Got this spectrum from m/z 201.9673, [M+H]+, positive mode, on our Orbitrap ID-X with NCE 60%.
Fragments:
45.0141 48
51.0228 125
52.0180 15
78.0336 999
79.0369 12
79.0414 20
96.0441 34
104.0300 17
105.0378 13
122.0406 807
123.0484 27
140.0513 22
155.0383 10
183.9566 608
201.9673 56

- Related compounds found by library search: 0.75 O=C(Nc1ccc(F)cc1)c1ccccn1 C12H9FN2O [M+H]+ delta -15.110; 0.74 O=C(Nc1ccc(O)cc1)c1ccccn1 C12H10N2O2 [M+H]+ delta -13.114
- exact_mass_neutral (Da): 200.9597
- Determine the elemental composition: C5H5BBrNO2
- Class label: Halopyridines
- Structure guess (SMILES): OB(O)c1ccc(Br)nc1
